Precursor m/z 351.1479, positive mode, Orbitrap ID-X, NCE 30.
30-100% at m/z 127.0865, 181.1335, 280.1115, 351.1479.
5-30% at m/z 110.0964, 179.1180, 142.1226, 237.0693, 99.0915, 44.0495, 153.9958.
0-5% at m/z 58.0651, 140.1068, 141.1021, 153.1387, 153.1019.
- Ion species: [M+H]+
- Anyone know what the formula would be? C16H22N4O3S
- Structure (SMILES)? CN1CCC(N2CCC(NC(=O)c3ccc(C(N)=O)s3)CC2)C1=O
